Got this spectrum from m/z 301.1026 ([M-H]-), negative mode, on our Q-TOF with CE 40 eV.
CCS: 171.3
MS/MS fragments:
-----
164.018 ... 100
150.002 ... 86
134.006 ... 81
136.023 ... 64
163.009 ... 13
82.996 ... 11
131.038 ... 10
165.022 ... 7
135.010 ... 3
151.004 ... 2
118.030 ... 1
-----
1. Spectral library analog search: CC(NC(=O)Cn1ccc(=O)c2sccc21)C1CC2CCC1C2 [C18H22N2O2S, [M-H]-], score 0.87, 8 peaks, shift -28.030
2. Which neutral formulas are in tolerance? C16H18N2O2S (+3.2 ppm), C13H17ClF2N4 (-3.7 ppm), C17H19O3P (+8.9 ppm); 48 CHNOPSFCl formulas within 10 ppm
3. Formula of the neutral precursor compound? C16H18N2O2S
4. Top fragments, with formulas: 164.018 C8H6NOS-; 163.009 C8H5NOS-; 150.002 C7H4NOS-; 136.023 C7H6NS-; 134.006 C7H4NS-
5. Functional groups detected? amide; pyridine; thiophene
6. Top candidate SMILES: O=C(Cn1ccc(=O)c2sccc21)NC(C1CC1)C1CC1
